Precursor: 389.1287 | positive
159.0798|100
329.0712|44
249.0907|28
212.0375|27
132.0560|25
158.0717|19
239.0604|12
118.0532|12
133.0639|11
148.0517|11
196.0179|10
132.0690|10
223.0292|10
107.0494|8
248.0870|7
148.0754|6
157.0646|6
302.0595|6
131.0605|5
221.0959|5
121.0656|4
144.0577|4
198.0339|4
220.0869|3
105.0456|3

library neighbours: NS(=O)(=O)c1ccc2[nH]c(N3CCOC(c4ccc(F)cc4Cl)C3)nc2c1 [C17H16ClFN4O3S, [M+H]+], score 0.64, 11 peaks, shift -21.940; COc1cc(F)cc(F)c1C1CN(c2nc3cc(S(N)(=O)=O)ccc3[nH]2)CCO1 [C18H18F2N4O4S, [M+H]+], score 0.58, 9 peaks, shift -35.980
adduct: [M+H]+
candidate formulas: C26H16N2O2 (+0.6 ppm), C9H19F6N6O2P (+0.8 ppm), C18H20N4O4S (+2.3 ppm), C13H18ClF5N6 (+3.2 ppm), C12H23Cl2FN6O3 (+5.5 ppm); 152 CHNOPSFCl formulas within 10 ppm
formula: C18H20N4O4S
groups: methoxy; sulfonamide; benzene ring; morpholine; imidazole
smiles: COc1ccc(C2CN(c3nc4cc(S(N)(=O)=O)ccc4[nH]3)CCO2)cc1
instrument: Bruker timsTOF Pro 2
collision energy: 60 eV
